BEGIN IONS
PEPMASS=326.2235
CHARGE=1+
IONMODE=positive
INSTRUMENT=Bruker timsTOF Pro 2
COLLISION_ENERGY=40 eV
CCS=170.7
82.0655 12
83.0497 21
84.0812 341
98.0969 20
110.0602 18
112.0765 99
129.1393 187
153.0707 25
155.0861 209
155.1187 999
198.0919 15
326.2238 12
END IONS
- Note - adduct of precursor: [M+H]+
- What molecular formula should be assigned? C20H27N3O
- Connectivity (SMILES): CN(C)CC1CCN(C(=O)NCCc2ccc3ccccc3c2)C1
- Assigned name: 3-[(dimethylamino)methyl]-N-[2-(naphthalen-2-yl)ethyl]pyrrolidine-1-carboxamide
